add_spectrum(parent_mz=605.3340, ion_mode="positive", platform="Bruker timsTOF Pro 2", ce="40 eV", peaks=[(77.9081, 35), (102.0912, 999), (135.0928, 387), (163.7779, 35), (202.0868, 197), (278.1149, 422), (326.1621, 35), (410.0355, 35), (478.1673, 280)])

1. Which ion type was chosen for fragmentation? [2M+H]+
2. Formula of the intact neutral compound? C17H22N2O3
3. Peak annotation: 202.0868 C12H12NO2+, 102.0912 C5H12NO+
4. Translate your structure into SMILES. O=C(NCC(=O)N1CCC(CO)C1)c1ccc2c(c1)CCC2
